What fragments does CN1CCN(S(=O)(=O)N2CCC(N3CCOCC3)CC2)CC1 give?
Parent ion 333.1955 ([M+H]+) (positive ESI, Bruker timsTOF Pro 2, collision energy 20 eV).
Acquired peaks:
163.0543	274
233.0959	999	C9H17N2O3S+
235.0926	59
333.1955	879	C14H29N4O3S+
